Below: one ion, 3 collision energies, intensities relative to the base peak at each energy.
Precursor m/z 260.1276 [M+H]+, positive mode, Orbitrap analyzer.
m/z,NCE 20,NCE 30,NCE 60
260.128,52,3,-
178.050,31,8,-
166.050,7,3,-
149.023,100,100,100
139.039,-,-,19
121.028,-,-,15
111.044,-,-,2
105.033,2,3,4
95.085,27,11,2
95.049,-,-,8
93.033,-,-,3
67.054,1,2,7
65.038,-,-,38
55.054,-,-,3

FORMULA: C15H17NO3
SMILES: CC1(C)C2CN(C(=O)c3ccc(C(=O)O)cc3)CC21
